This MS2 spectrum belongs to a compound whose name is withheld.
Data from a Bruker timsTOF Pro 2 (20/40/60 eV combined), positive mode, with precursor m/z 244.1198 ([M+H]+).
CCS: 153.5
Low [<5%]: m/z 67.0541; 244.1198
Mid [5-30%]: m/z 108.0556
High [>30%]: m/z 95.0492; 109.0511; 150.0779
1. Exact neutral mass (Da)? 243.1120
2. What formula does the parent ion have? C12H14N5O+
3. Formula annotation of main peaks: 150.0779 C6H8N5+, 95.0492 C6H7O+, 67.0541 C5H7+
4. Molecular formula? C12H13N5O
5. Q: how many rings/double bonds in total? 9
6. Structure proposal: C(C)(Nc1cc(C)nc2ncnn12)c1ccco1
